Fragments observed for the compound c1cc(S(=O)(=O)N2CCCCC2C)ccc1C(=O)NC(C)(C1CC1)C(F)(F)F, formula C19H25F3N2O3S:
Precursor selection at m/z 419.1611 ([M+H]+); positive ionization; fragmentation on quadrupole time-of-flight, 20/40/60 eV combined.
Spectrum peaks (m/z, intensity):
84.0810 ... 10 "C5H10N+"; 159.0685 ... 23; 256.0951 ... 13 "C13H13F3NO+"; 266.0850 ... 13 "C13H16NO3S+"; 283.1113 ... 15 "C13H19N2O3S+";
320.0560 ... 10 "C13H13F3NO3S+"; 349.0835 ... 11 "C14H16F3N2O3S+"; 419.1621 ... 100 "C19H26F3N2O3S+"
